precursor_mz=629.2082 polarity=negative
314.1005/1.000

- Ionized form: [2M-H]-
- Formula: C15H16F3NO3
- Fragment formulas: 314.1005 C15H15F3NO3-
- Instrument: Bruker timsTOF Pro 2
- Energy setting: 20 eV
- Collision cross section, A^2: 248.3
